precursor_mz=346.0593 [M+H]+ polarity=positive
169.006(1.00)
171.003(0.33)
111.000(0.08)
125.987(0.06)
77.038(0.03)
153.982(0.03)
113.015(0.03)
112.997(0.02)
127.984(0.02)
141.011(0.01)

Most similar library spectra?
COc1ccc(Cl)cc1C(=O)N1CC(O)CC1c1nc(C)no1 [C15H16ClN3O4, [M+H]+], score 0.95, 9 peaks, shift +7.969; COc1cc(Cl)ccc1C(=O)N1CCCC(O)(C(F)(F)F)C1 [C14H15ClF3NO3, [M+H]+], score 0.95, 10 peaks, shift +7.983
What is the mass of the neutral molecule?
345.0516
Candidate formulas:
C9H17ClF4NO4P (+0.1 ppm), C16H12ClN3O4 (+1.1 ppm), C12H13FN3O6P (-1.7 ppm), C17H13ClFN3S (+5.1 ppm), C16H13Cl2N5 (-8.0 ppm); 102 CHNOPSFCl formulas within 10 ppm
Which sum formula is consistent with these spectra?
C16H12ClN3O4
Annotate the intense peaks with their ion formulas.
169.006 C8H6ClO2+, 111.000 C6H4Cl+, 77.038 C6H5+
Which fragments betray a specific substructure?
77.038 = phenyl
Q: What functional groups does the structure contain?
amide; methoxy; benzene ring; aryl chloride
Write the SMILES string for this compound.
COc1cc(Cl)ccc1C(=O)Nc1cccc(-c2noc(=O)[nH]2)c1
MS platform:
Bruker timsTOF Pro 2
Which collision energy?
40 eV
CCS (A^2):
185.9
